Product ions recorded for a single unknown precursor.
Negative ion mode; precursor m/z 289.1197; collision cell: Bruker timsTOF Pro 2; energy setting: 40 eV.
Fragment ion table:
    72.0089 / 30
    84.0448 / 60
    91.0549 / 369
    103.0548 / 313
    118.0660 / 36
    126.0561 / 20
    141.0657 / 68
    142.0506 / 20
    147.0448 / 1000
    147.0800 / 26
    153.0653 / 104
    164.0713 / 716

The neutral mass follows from [M-H]- as 289.1197 + 1.0073 = 290.1270 Da.
Formula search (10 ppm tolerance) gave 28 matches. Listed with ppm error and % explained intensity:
C15H18N2O4 +1.1 ppm, 100%
C8H18N8O2S -1.3 ppm, 100%
C9H19N6O3P +4.7 ppm, 100%
C8H15FN8O3 +6.4 ppm, 100%
Equal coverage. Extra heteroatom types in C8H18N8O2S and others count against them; C15H18N2O4 stands (+1.1 ppm, RDBE 8).
Interpretation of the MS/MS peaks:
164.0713 C9H10NO2-, loss of C6H7NO2
153.0653 C7H9N2O2-, loss of C8H8O2
147.0448 C9H7O2-, loss of C6H10N2O2
141.0657 C6H9N2O2-, loss of C9H8O2
118.0660 C8H8N-, loss of C7H9NO4
103.0548 C8H7-, loss of C7H10N2O4
91.0549 C7H7-, loss of C8H10N2O4
84.0448 C4H6NO-, loss of C11H11NO3
72.0089 C2H2NO2-, loss of C13H15NO2
Putative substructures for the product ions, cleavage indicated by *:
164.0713 *NC(Cc1ccccc1)C(=O)O
153.0653 *C(*)NC(=O)CN1CCCC1=O
147.0448 *C(Cc1ccccc1)C(=O)O
141.0657 *NC(=O)CN1CCCC1=O
Annotated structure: (2R)-2-[2-(2-oxopyrrolidin-1-yl)acetamido]-3-phenylpropanoic acid (C15H18N2O4), O=C(CN1CCCC1=O)NC(Cc1ccccc1)C(=O)O
Similar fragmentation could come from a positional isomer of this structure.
